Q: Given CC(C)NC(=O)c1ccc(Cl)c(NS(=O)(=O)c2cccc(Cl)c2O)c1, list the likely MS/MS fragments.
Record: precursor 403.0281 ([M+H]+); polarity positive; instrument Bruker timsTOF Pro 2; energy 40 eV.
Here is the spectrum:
154.0059 100 C7H5ClNO+
213.0795 80 C10H14ClN2O+
171.0323 66 C7H8ClN2O+
128.0265 66 C6H7ClN+
170.0243 33
343.9552 24 C13H8Cl2NO4S+
Ion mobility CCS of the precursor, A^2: 180.0
